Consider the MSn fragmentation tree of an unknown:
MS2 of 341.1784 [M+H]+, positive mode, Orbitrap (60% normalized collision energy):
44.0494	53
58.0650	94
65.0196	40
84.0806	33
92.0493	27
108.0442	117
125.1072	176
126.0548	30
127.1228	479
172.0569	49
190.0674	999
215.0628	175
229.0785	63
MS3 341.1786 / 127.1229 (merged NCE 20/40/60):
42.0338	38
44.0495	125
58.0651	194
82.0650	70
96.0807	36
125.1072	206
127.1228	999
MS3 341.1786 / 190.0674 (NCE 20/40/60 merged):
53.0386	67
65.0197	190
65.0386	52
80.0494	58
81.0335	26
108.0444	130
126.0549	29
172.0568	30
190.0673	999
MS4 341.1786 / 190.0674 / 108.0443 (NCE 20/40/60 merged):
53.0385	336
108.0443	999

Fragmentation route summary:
C16H23F2N4O2+, minus C9H8F2N2O2 gives C7H15N2+
FORMULA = C16H22F2N4O2
SMILES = CN1CC2CN(C(=O)NCc3cc(OCC(F)F)ccn3)CC2C1
